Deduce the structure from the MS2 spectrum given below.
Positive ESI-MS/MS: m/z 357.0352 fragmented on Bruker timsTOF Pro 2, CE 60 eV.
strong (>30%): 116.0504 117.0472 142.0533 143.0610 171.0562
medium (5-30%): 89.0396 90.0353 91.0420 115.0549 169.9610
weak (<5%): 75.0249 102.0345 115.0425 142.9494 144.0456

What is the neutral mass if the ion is [M+H]+? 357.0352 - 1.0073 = 356.0279 Da.
The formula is C16H13BrN4O (+1.8 ppm, RDBE 12).
Peak-by-peak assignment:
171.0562 C10H7N2O+, loss of C6H7BrN2
143.0610 C9H7N2+, loss of C7H7BrN2O
142.0533 C9H6N2+, loss of C7H8BrN2O
117.0472 C7H5N2+, loss of C9H9BrN2O
89.0396 C7H5+, loss of C9H9BrN4O
Likely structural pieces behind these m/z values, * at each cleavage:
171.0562 *C(=O)c1ccc(-n2cccn2)cc1
143.0610 *c1ccc(-n2cccn2)cc1
142.0533 *c1ccc(-n2cccn2)cc1
The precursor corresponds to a C16H13BrN4O species with structure Cc1cc(Br)cnc1NC(=O)c1ccc(-n2cccn2)cc1.
